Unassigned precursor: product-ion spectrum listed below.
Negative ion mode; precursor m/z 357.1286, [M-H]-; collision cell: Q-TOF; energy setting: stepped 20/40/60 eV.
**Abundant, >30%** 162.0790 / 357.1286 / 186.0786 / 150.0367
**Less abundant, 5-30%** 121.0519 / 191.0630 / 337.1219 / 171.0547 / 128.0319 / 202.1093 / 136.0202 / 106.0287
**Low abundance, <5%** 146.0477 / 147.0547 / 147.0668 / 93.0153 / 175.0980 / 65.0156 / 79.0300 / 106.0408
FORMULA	C17H16F2N6O
SMILES	Cc1nc(NC2CC(=O)N(c3c(F)cccc3F)C2)c2cnn(C)c2n1
